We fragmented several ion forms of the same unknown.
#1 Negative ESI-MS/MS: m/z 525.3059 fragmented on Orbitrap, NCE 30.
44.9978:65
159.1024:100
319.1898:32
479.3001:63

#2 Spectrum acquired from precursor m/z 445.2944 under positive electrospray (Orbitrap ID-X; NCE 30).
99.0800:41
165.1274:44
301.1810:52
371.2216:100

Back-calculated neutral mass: 480.3077 from 525.3059 as [M+HCOO]-, 480.3083 from 445.2944 as [M+H-2H2O]+.
1. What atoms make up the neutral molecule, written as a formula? C27H44O7
2. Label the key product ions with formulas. from the [M+HCOO]- precursor, 479.3001 C27H43O7-, 319.1898 C19H27O4-, 159.1024 C8H15O3-
3. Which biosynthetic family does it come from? Terpenoids; Steroids
4. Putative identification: 20-HYDROXYECDYSONE
5. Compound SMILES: CC(C)(O)CCC(O)C(C)(O)C1CCC2(O)C3=CC(=O)C4CC(O)C(O)CC4(C)C3CCC12C
6. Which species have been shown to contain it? Rhaponticum carthamoides, Ajuga reptans, Rhaponticum integrifolium, Spinacia oleracea and others
